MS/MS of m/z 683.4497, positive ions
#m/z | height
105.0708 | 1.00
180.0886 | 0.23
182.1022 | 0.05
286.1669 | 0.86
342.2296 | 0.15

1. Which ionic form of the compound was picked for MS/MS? [2M+H]+
2. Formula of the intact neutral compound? C19H27N5O
3. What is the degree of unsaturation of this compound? 9
4. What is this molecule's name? 1-(1-tert-butyl-1H-1,2,4-triazole-3-carbonyl)-4-[(2-methylphenyl)methyl]piperazine
5. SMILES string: Cc1ccccc1CN1CCN(C(=O)c2ncn(C(C)(C)C)n2)CC1
6. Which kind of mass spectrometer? Bruker timsTOF Pro 2
7. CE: 60 eV
8. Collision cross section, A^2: 284.0
